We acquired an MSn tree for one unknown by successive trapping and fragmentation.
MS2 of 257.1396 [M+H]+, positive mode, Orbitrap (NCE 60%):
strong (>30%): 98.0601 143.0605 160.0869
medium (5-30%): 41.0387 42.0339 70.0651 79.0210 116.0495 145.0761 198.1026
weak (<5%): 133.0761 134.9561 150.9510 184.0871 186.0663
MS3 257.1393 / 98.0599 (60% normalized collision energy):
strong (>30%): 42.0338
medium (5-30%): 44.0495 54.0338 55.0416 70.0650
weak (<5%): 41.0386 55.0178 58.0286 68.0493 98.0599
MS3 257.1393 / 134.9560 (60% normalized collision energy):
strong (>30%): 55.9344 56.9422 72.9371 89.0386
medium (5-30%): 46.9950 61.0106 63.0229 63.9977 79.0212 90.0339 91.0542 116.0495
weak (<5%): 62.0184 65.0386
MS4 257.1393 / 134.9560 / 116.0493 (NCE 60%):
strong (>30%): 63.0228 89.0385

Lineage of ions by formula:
C14H17N4O+, minus C9H9N3 gives C5H8NO+
Molecular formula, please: C14H16N4O. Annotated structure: Cc1ccc2ncnc(NC3CC(=O)N(C)C3)c2c1.
